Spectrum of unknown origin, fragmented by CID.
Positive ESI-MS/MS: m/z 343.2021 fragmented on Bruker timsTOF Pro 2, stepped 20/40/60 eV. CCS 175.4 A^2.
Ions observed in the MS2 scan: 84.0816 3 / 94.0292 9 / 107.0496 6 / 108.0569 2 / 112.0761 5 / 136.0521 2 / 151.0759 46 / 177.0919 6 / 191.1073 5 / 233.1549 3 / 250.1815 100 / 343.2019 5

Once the [M+H]+ adduct is accounted for, M = 343.2021 - 1.0073 = 342.1948 Da.
Exam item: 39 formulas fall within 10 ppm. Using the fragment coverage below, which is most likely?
C20H26N2O3 +1.4 ppm, 100%
C17H27FN2O4 -1.9 ppm, 100%
C15H27ClN6O +3.9 ppm, 100%
C14H27N6O2P +4.4 ppm, 100%
Result: C20H26N2O3 (+1.4 ppm, RDBE 9). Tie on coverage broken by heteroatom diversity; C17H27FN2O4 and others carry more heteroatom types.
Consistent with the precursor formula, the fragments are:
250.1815 C15H24NO2+, loss of C5H3NO
191.1073 C12H15O2+, loss of C8H12N2O
177.0919 C11H13O2+, loss of C9H14N2O
151.0759 C9H11O2+, loss of C11H16N2O
112.0761 C6H10NO+, loss of C14H17NO2
107.0496 C7H7O+, loss of C13H20N2O2; hydroxybenzyl
94.0292 C5H4NO+, loss of C15H23NO2
84.0816 C5H10N+, loss of C15H17NO3; tetrahydropyridinium (piperidine type)
Compound: COc1ccc(CCC2CCCCN2C(=O)c2ccc[nH]2)cc1OC; Formula: C20H26N2O3
The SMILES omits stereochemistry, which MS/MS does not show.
